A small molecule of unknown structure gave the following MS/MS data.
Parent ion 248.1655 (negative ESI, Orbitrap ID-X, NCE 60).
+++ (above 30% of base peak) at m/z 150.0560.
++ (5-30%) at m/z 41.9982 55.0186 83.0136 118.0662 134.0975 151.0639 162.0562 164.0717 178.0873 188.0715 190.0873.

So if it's [M-H]-, the molecule itself is 248.1655 + 1.0073 = 249.1728 Da.
Mass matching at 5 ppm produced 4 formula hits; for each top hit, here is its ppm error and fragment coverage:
C15H23NO2 -0.4 ppm, 96%
C10H24ClN5 +3.0 ppm, 0%
C8H23N7S -3.2 ppm, 0%
C12H24FNO3 -5.0 ppm, 8%
best_formula=C15H23NO2 ppm_error=-0.4 rdbe=5
Working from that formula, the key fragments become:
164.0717 C9H10NO2-, loss of C6H12
162.0562 C9H8NO2-, loss of C6H14
151.0639 C8H9NO2-, loss of C7H13
150.0560 C8H8NO2-, loss of C7H14
134.0975 C9H12N-, loss of C6H10O2
Match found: C15H23NO2 / CCCCc1c(CC=C(C)C)[nH]c(O)c(C)c1=O
Compound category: Organoheterocyclic compounds > Pyridines and derivatives > Methylpyridines
